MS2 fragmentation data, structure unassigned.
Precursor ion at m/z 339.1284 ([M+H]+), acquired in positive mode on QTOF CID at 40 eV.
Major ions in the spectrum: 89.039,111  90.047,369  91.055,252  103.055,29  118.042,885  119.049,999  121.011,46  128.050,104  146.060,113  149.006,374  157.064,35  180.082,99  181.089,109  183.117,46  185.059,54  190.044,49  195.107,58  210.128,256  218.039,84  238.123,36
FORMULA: C18H18N4OS
SMILES: CCc1cccc(NC(=O)c2ccc(CSc3nnc[nH]3)cc2)c1
